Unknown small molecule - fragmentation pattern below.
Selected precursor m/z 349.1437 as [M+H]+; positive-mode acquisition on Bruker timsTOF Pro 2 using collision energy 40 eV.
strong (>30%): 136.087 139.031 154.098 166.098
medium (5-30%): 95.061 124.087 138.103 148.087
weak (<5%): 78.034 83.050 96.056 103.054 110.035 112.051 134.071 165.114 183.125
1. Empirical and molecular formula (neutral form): C17H21ClN4O2
2. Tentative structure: Cc1nnc(C2OCCC2CNC(=O)Cc2c(C)cccc2Cl)[nH]1
3. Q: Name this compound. 2-(2-chloro-6-methylphenyl)-N-{[(2S,3S)-2-(5-methyl-4H-1,2,4-triazol-3-yl)oxolan-3-yl]methyl}acetamide
